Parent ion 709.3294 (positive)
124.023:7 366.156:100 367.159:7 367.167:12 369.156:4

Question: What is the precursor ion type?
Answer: [2M+Na]+
Question: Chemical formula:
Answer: C19H22FN3O2
Question: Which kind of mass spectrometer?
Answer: Bruker timsTOF Pro 2
Question: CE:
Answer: 60 eV
Question: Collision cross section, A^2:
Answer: 262.7
